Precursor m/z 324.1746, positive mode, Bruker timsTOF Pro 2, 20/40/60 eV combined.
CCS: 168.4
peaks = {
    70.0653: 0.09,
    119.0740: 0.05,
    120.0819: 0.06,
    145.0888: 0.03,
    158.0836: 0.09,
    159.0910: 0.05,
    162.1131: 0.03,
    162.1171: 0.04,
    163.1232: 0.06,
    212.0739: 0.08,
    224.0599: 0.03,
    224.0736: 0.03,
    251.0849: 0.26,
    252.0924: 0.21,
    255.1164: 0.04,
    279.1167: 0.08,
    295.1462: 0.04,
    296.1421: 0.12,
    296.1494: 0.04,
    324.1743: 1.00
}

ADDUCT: [M+H]+
NEUTRAL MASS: 323.1667
FORMULA: C16H25N3O2S
NEUTRAL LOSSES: C2H4 (ethylene) to 296.1421
SMILES: CCS(=O)(=O)c1ccc(N2CCN(C3CCNC3)CC2)cc1
